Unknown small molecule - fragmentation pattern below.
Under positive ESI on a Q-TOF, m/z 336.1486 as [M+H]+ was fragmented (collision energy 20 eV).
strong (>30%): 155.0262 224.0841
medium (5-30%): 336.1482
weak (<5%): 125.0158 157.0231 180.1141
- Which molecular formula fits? C17H22ClN3O2
- Notes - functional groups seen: methoxy; tertiary amine; benzene ring; pyrrolidine; aryl chloride
- Identify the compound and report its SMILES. O(C)c1cc(Cl)ccc1CN1CCCC1c1noc(C(C)C)n1
